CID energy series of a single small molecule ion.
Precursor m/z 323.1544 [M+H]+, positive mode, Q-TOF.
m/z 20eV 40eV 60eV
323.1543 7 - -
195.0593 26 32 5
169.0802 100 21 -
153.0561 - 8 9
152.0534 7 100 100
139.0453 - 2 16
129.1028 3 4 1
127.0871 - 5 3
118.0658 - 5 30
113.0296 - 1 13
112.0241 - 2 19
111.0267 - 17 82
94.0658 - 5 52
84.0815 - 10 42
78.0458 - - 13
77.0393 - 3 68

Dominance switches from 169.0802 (C8H13N2S+) to 152.0534 (C8H10NS+) across the collision energy range.
Major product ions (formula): 195.0593 C9H11N2OS+; 169.0802 C8H13N2S+; 152.0534 C8H10NS+; 139.0453 C7H9NS+; 113.0296 C5H7NS+; 111.0267 C6H7S+; 94.0658 C6H8N+; 84.0815 C5H10N+
Which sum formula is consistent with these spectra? C15H22N4O2S
Structure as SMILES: C1(=O)NCCC(C)C1NC(=O)N1CCCC1c1csc(C)n1
